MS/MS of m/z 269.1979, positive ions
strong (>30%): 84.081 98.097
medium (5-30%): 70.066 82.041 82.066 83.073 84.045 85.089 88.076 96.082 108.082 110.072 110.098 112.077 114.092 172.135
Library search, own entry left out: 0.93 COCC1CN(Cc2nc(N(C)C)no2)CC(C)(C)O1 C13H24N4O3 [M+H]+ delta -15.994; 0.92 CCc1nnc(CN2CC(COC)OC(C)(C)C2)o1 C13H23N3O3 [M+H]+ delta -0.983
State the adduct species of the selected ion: [M+H]+
Enter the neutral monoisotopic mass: 268.1899
So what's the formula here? C13H24N4O2
SMILES: n1(CC)ncnc1CN1CC(COC)OC(C)(C)C1
Name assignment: 4-[(1-ethyl-1H-1,2,4-triazol-5-yl)methyl]-6-(methoxymethyl)-2,2-dimethylmorpholine
Instrument: Bruker timsTOF Pro 2
Energy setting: 60 eV
CCS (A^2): 163.6
